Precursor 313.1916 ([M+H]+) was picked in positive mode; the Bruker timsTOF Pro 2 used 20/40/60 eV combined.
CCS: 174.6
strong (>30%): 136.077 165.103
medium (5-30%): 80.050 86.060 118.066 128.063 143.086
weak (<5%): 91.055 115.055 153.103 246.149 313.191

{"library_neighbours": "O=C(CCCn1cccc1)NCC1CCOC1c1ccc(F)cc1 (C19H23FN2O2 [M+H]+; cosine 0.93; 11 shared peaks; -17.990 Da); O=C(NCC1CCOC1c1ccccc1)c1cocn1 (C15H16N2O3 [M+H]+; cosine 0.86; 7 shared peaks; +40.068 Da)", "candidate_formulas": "C19H24N2O2 (+1.7 ppm), C18H29ClO2 (-4.1 ppm), C14H30FO4P (-7.2 ppm); 26 CHNOPSFCl formulas within 10 ppm", "formula": "C19H24N2O2", "smiles": "c1(C2OCCC2CNC(=O)CCCn2cccc2)ccccc1"}
